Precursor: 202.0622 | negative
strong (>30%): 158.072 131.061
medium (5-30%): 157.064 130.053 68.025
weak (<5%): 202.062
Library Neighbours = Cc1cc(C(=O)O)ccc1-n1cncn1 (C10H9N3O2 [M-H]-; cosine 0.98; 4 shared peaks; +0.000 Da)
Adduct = [M-H]-
Formula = C10H9N3O2
Precursor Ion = C10H8N3O2-
Groups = carboxylic acid; benzene ring
Name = 2-methyl-4-(1H-1,2,4-triazol-1-yl)benzoic acid
Smiles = Cc1cc(-n2cncn2)ccc1C(=O)O
Instrument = Orbitrap ID-X
Collision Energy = NCE 30
